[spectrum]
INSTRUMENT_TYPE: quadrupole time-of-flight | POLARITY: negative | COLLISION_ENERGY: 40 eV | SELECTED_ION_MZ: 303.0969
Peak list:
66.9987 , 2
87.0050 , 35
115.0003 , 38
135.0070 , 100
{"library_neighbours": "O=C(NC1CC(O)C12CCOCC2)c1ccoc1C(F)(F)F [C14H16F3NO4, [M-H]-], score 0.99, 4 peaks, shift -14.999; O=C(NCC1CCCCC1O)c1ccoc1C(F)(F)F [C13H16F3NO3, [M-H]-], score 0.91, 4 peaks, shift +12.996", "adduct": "[M-H]-", "formula": "C13H15F3N2O3", "fragments": "135.0070 C5H2F3O-, 115.0003 C5HF2O-, 87.0050 C4HF2-", "smiles": "CC1(C)NC(=O)CCC1NC(=O)c1ccoc1C(F)(F)F", "name": "N-(2,2-dimethyl-6-oxopiperidin-3-yl)-2-(trifluoromethyl)furan-3-carboxamide"}
